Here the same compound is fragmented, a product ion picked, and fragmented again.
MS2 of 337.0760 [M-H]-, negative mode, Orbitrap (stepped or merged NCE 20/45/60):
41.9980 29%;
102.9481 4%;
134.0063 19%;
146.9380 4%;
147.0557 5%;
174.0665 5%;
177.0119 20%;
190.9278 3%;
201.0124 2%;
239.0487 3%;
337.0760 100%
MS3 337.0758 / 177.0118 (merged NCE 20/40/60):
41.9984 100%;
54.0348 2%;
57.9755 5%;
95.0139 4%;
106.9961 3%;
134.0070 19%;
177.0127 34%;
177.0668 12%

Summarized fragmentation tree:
C17H13N4O2S-, minus C9H8N2O gives C8H5N2OS-
{"formula": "C17H14N4O2S", "smiles": "c1cc(C(=O)NCc2ccc(-c3ccnn3C)o2)cc2scnc12"}
